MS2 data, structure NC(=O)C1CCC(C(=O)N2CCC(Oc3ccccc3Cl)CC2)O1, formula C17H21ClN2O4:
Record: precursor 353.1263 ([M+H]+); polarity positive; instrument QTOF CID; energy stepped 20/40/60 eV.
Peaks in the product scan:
strong (>30%): 308.106 [C16H19ClNO3+]
medium (5-30%): 353.127 [C17H22ClN2O4+] 280.111 [C15H19ClNO2+] 238.064 [C12H13ClNO2+] 152.108 [C9H14NO+] 84.082 [C5H10N+]
weak (<5%): 336.101 [C17H19ClNO4+] 180.103 [C10H14NO2+]
